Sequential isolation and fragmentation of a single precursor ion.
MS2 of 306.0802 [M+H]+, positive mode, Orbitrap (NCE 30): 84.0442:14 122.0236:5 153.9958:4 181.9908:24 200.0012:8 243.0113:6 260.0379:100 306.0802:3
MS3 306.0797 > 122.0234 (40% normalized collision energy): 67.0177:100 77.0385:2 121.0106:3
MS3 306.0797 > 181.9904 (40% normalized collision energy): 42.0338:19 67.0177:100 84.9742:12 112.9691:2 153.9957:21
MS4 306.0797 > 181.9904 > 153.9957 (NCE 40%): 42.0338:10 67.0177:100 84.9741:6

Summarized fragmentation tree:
C15H16NO4S+ -(C9H12O2S)-> C6H4NO2+
C15H16NO4S+ -(C8H12O)-> C7H4NO3S+ -(CO)-> C6H4NO2S+
Neutral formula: C15H15NO4S. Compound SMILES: CCOC(=O)c1c(C)[nH]c(=O)c(Sc2ccccc2)c1O.
